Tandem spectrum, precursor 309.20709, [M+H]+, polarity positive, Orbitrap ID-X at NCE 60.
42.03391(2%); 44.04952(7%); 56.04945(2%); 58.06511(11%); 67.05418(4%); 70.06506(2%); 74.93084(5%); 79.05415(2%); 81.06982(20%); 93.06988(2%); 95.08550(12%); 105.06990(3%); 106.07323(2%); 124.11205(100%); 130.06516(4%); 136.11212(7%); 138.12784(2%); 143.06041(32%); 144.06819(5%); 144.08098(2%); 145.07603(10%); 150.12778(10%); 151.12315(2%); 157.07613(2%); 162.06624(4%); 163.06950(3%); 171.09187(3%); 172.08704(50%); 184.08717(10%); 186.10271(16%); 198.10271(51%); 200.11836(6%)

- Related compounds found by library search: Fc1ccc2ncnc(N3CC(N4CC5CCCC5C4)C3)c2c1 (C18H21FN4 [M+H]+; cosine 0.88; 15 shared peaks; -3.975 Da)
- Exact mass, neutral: 308.2001
- State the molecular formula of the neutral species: C19H24N4
- List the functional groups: tertiary amine; benzene ring; pyrrolidine
- Structural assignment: Cc1nnc(N2CC(N3CC4CCCC4C3)C2)c2ccccc12
